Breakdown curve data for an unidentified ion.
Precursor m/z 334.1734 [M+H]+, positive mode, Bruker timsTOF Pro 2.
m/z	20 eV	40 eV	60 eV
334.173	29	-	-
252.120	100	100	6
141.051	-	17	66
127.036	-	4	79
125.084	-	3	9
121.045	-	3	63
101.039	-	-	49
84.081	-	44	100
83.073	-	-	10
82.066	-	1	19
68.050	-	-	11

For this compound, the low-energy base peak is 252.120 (C14H16F2NO+) and the high-energy base peak is 84.081 (C5H10N+).
Formula: C18H21F2N3O
Smiles: Cc1nccn1CC1CCCN1C(=O)CCc1cc(F)ccc1F
